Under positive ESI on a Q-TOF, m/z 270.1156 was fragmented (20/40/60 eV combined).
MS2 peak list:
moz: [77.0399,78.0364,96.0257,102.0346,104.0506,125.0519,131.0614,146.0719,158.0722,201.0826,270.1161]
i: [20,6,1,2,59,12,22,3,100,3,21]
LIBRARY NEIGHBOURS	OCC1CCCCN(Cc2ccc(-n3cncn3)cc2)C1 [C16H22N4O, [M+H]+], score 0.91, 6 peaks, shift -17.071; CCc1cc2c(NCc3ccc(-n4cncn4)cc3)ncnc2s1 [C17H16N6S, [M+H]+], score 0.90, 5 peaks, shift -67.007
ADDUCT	[M+H]+
CANDIDATE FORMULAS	C11H21F2NS2 (-0.1 ppm), C14H12FN5 (+2.4 ppm), C10H17F2NO5 (+3.1 ppm), C10H20FNO4S (-5.1 ppm); 17 CHNOPSFCl formulas within 10 ppm
FORMULA	C14H12FN5
FRAGMENTS	158.0722 C9H8N3+; 125.0519 C6H6FN2+; 104.0506 C7H6N+; 77.0399 C6H5+
SMILES	c1cc(CNc2ncccc2F)ccc1-n1cncn1
